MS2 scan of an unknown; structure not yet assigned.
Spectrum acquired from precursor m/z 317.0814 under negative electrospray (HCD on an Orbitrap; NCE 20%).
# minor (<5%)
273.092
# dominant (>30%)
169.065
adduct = [M-H]-
formula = C20H14O4
smiles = c1cccc(-c2cc(C(=O)c3ccccc3C(=O)O)ccc2O)c1
name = Fendizoic acid
